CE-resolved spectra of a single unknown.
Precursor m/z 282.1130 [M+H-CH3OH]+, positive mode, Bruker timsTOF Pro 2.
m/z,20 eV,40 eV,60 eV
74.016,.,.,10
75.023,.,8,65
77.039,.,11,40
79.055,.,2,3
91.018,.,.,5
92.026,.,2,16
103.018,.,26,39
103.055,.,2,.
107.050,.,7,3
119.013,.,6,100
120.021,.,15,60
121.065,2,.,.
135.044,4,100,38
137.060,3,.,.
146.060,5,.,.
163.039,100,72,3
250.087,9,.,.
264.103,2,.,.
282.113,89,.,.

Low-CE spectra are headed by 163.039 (C9H7O3+); high-CE spectra are headed by 119.013 (C7H3O2+).
Q: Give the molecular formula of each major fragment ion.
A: 163.039 C9H7O3+; 135.044 C8H7O2+; 120.021 C7H4O2+; 119.013 C7H3O2+; 103.018 C7H3O+; 92.026 C6H4O+; 77.039 C6H5+; 75.023 C6H3+
Q: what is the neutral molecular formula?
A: C18H19NO4
Q: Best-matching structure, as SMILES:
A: COC(=O)c1cccc(C(=O)Nc2cccc(C(C)OC)c2)c1
